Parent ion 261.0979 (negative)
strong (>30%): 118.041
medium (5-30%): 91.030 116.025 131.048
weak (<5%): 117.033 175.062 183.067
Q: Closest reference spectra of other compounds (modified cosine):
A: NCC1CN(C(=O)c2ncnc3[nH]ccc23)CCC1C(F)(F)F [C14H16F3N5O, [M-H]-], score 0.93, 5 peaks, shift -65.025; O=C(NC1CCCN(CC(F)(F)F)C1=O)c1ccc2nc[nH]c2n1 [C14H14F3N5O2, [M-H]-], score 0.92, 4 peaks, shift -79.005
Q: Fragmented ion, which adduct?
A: [M-H]-
Q: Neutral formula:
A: C12H14N4O3
Q: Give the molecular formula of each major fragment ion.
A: 118.041 C6H4N3-; 116.025 C6H2N3-
Q: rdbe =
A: 8
Q: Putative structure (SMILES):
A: CN(CCCC(=O)O)C(=O)c1ncnc2[nH]ccc12
Q: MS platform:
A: Orbitrap ID-X
Q: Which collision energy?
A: NCE 60
